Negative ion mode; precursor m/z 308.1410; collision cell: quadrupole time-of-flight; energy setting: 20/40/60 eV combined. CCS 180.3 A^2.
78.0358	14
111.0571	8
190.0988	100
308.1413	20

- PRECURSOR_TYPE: [M-H]-
- Candidate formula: C18H19N3O2
- Assign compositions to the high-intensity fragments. 190.0988 C10H12N3O-, 111.0571 C5H7N2O-, 78.0358 C5H4N-
- Elucidated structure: O=C(NC1CCN(C(=O)Cc2ccccc2)C1)c1ccncc1
